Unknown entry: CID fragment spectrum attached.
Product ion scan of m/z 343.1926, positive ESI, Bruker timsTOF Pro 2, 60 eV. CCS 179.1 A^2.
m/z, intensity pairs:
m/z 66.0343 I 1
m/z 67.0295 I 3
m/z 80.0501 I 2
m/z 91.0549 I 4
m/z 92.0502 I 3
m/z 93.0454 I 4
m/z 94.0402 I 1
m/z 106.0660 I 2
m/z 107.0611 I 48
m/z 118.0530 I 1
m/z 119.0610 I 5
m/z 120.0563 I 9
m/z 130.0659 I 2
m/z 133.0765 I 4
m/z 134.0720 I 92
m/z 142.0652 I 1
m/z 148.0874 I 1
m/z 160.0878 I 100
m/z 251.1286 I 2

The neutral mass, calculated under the [M+H]+ assumption, is 343.1926 - 1.0073 = 342.1853 Da.
My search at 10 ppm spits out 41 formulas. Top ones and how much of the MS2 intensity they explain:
C22H22N4 +2.6 ppm, 99%
C12H20F2N10 +3.7 ppm, 99%
C11H22N10O3 -6.8 ppm, 99%
C19H26N4S -7.3 ppm, 99%
Equal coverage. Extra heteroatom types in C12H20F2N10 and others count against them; C22H22N4 stands (+2.6 ppm, RDBE 14).
Going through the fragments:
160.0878 C9H10N3+, loss of C13H13N
134.0720 C7H8N3+, loss of C15H15N
92.0502 C6H6N+, loss of C16H17N3
91.0549 C7H7+, loss of C15H16N4; benzyl/tropylium
Conclusion: 2-benzyl-N-({5,7-dimethylimidazo[1,2-a]pyrimidin-2-yl}methyl)aniline, C22H22N4, Cc1cc(C)n2cc(CNc3ccccc3Cc3ccccc3)nc2n1.
